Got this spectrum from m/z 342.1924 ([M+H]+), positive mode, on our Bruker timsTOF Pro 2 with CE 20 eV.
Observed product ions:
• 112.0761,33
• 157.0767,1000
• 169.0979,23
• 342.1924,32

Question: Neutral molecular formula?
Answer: C18H23N5O2
Question: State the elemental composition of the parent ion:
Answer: C18H24N5O2+
Question: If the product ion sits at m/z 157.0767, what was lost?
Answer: C8H15N3O2
Question: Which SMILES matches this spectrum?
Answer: CNC(=O)C1CCN(C(=O)NCc2ccc(-n3cccn3)cc2)CC1
